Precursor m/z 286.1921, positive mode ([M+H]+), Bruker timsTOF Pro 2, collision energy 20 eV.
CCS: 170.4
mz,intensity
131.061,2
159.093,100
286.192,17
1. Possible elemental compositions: C9H25ClFN7 (+1.5 ppm), C14H24FN3O2 (-1.5 ppm), C17H23N3O (+2.5 ppm), C10H20FN9 (+7.9 ppm); 11 CHNOPSFCl formulas within 10 ppm
2. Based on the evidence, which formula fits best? C17H23N3O
3. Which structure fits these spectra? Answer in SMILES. CCn1nc(CN2CCC3(CCO3)CC2)c2ccccc21
